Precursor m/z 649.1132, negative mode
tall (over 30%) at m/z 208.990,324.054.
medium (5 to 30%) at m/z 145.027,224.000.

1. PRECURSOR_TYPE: [2M-H]-
2. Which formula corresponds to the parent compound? C12H14F3NO4S
3. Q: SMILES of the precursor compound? CC(C)C(NS(=O)(=O)c1cccc(C(F)(F)F)c1)C(=O)O
4. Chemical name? 3-methyl-2-[3-(trifluoromethyl)benzenesulfonamido]butanoic acid
5. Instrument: Bruker timsTOF Pro 2
6. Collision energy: stepped 20/40/60 eV
7. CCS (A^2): 227.0
